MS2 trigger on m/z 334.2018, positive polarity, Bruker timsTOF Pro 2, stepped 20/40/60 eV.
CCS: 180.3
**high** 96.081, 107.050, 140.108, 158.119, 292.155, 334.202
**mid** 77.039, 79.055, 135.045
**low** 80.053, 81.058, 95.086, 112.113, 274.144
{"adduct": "[M+H]+", "formula": "C19H27NO4", "name": "3-(1-{2-[2-(propan-2-yloxy)phenyl]acetyl}piperidin-3-yl)propanoic acid", "smiles": "CC(C)Oc1ccccc1CC(=O)N1CCCC(CCC(=O)O)C1"}
